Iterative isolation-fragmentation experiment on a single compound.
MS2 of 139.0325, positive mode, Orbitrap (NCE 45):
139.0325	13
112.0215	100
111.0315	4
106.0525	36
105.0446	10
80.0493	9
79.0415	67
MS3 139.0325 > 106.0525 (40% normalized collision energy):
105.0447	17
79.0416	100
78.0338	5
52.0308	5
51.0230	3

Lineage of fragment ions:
C6H7N2S+ -(HS)-> C6H6N2+
Question: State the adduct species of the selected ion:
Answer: [M+H]+
Question: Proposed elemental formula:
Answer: C6H6N2S
Question: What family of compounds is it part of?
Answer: Organoheterocyclic compounds / Pyridines and derivatives
Question: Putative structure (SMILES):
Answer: n1ccc(C(N)=S)cc1
Question: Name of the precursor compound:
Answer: Thioisonicotinamide
